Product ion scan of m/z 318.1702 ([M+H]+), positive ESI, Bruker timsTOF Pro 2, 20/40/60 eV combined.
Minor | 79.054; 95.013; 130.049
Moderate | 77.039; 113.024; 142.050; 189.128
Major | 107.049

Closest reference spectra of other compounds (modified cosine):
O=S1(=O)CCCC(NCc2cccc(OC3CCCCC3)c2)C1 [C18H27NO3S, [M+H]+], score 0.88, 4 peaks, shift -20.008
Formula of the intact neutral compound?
C18H23NO4
Exercise: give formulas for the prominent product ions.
189.128 C13H17O+; 142.050 C6H8NO3+; 107.049 C7H7O+
Key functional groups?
carboxylic acid; amide; benzene ring
Please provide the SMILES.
C1(C(=O)O)(C(=O)NCc2ccc(OC3CCCCC3)cc2)CC1
